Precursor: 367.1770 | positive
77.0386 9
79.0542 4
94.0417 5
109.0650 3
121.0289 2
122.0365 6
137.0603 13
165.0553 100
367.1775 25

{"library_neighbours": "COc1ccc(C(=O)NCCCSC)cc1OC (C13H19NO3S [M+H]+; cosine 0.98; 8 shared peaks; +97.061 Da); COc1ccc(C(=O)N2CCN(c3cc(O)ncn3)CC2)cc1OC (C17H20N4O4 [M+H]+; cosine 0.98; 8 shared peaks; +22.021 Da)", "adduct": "[M+H]+", "formula": "C20H22N4O3", "precursor_ion": "C20H23N4O3+", "fragments": "165.0553 C9H9O3+; 137.0603 C8H9O2+; 109.0650 C7H9O+; 79.0542 C6H7+; 77.0386 C6H5+", "diagnostic_ions": "77.0386 = phenyl", "rdbe": "12", "name": "1-(3,4-dimethoxybenzoyl)-4-{[1,2,4]triazolo[4,3-a]pyridin-3-yl}piperidine", "smiles": "C1CC(c2nnc3ccccn23)CCN1C(=O)c1ccc(OC)c(OC)c1", "instrument": "Bruker timsTOF Pro 2", "collision_energy": "stepped 20/40/60 eV", "ccs": "189.6"}
